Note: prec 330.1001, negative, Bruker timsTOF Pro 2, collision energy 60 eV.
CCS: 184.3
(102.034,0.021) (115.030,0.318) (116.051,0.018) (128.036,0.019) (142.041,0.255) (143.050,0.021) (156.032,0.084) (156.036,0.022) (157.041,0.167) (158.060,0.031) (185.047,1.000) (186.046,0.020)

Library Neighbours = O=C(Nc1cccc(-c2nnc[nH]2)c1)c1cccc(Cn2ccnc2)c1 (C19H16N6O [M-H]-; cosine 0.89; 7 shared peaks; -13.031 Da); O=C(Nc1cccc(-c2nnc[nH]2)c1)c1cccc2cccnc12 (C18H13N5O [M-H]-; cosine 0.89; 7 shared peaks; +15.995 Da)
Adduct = [M-H]-
Formula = C18H13N5O2
Fragments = 185.047 C9H5N4O-; 157.041 C9H5N2O-; 142.041 C8H4N3-
Smiles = O=C(Nc1cccc(-c2nnc[nH]2)c1)c1cc(-c2ccccc2)no1
Name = 3-phenyl-N-[3-(4H-1,2,4-triazol-3-yl)phenyl]-1,2-oxazole-5-carboxamide
